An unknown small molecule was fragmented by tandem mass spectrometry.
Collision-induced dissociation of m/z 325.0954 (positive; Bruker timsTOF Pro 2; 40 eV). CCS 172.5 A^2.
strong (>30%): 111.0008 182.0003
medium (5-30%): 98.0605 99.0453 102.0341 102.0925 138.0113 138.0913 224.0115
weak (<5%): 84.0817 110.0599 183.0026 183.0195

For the [M+H]+ case the neutral comes to 325.0954 - 1.0073 = 324.0881 Da.
Elemental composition C15H17ClN2O4 (+1.4 ppm, RDBE 8), picked from 72 formulas within 10 ppm.
Fragments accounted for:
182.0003 C8H5ClNO2+, loss of C7H13NO2
138.0913 C8H12NO+, loss of C7H6ClNO3
138.0113 C7H5ClN+, loss of C8H13NO4
102.0925 C5H12NO+, loss of C10H6ClNO3
102.0341 C7H4N+, loss of C8H14ClNO4
99.0453 C5H7O2+, loss of C10H11ClN2O2
98.0605 C5H8NO+, loss of C10H10ClNO3
Substructure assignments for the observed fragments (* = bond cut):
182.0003 *Cn1c(=O)oc2cc(Cl)ccc21
138.0913 *CCC(=O)N(CC*)C1CC1
102.0925 *N(CCO)C1CC1
98.0605 *N(CCO)C1CC1
Best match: 3-(6-chloro-2-oxo-2,3-dihydro-1,3-benzoxazol-3-yl)-N-cyclopropyl-N-(2-hydroxyethyl)propanamide (C15H17ClN2O4), SMILES O=C(CCn1c(=O)oc2cc(Cl)ccc21)N(CCO)C1CC1
